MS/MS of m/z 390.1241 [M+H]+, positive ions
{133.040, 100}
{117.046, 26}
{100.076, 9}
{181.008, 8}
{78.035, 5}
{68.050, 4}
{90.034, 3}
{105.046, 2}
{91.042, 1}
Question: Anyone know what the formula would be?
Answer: C17H19N5O4S
Question: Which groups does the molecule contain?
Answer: methoxy; sulfonamide; pyridine; pyrrolidine
Question: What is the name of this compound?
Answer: 3-cyclopropyl-5-[(2R,4S)-4-methoxy-1-{1H-pyrrolo[2,3-b]pyridine-3-sulfonyl}pyrrolidin-2-yl]-1,2,4-oxadiazole
Question: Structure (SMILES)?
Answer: COC1CC(c2nc(C3CC3)no2)N(S(=O)(=O)c2c[nH]c3ncccc23)C1
Question: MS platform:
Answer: Bruker timsTOF Pro 2
Question: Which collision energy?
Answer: 60 eV
Question: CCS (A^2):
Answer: 187.8
